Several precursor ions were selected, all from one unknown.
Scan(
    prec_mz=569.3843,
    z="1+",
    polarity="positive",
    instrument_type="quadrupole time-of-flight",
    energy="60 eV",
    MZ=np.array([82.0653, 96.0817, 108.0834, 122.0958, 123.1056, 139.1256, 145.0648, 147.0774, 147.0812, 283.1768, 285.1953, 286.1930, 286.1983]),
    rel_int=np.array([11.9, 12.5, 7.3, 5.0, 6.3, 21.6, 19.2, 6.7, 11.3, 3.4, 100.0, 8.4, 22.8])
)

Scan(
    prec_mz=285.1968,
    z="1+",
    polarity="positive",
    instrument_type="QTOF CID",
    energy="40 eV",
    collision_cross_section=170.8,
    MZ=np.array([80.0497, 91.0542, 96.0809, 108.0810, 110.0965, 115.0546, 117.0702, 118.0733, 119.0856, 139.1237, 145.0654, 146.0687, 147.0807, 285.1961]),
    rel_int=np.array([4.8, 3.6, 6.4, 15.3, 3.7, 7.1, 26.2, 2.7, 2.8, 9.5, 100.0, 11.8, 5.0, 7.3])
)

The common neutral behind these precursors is 284.1885 from 569.3843 as [2M+H]+; 284.1895 from 285.1968 as [M+H]+.
- Formula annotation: C18H24N2O
- Assigned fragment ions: from the [M+H]+ precursor, 145.0654 C10H9O+; 139.1237 C8H15N2+; 117.0702 C9H9+; 115.0546 C9H7+; 108.0810 C7H10N+
- In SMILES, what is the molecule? N1(C(=O)c2cccc3c2CCC3)CCCC2(CCNC2)C1
